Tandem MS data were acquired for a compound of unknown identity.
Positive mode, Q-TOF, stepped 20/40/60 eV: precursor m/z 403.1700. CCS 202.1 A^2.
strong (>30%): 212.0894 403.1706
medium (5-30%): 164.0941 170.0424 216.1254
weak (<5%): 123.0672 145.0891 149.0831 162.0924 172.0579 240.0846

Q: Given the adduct [M+H]+, what is the neutral mass? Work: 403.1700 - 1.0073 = 402.1627 Da.
Elemental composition C19H20F2N6O2 (+2.8 ppm, RDBE 12), picked from 132 formulas within 10 ppm.
So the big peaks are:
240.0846 C12H12F2NO2+, loss of C7H9N5
212.0894 C11H12F2NO+, loss of C8H9N5O
170.0424 C8H6F2NO+, loss of C11H15N5O
Substructure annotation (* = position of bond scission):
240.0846 *C1CCCN(c2ccc(OC(F)F)cc2)C1=O
170.0424 *CN(*)c1ccc(OC(F)F)cc1
The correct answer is 1-[4-(difluoromethoxy)phenyl]-3-({5-ethyl-[1,2,4]triazolo[1,5-a]pyrimidin-7-yl}amino)piperidin-2-one, C19H20F2N6O2, SMILES FC(F)Oc1ccc(N2CCCC(Nc3cc(CC)nc4ncnn34)C2=O)cc1.
